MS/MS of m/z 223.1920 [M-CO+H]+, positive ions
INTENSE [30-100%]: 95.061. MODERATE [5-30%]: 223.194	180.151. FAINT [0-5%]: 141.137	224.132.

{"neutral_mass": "250.1794", "formula": "C13H22N4O", "fragments": "180.151 C10H18N3+; 95.061 C5H7N2+", "name": "4-[(1-methyl-1H-pyrazol-5-yl)methyl]-3-(2-methylpropyl)piperazin-2-one", "smiles": "CC(C)CC1C(=O)NCCN1Cc1ccnn1C", "instrument": "Bruker timsTOF Pro 2", "collision_energy": "20 eV", "ccs": "152.5"}
